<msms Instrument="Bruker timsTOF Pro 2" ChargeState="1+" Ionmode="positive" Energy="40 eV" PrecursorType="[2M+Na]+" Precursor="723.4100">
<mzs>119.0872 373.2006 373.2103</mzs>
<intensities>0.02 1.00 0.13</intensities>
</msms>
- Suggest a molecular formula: C21H26N4O
- Output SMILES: CC1CN(Cc2ccccc2)CCN(C(=O)c2cnc(C3CC3)nc2)C1
